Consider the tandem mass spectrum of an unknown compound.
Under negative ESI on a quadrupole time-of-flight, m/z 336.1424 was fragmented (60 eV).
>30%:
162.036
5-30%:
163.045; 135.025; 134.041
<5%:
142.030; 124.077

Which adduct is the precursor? [M-H]-. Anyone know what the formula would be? C18H21F2NO3. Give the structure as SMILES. O=C(O)C1CCC(NC(=O)C2(c3c(F)cccc3F)CCC2)CC1.
